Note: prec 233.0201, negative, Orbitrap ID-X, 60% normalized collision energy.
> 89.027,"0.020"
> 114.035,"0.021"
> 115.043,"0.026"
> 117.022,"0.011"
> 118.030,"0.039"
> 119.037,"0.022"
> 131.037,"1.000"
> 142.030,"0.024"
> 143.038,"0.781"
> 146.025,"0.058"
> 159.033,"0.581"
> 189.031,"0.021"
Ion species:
[M-H]-
Formulas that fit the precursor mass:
C10H6N2O5 (-1.3 ppm), C13H11ClS (+1.6 ppm), C6H10F3O4P (+2.1 ppm), C11H7FN2OS (+4.5 ppm); 12 CHNOPSFCl formulas within 5 ppm
Formula:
C10H6N2O5
Key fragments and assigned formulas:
159.033 C9H5NO2-; 143.038 C9H5NO-
Loss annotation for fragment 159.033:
CNO3
Rings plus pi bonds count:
9
Does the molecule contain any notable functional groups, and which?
carboxylic acid; nitro; benzene ring; pyridine
Structure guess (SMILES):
O=C(O)c1c[nH]c2c([N+](=O)[O-])cccc2c1=O
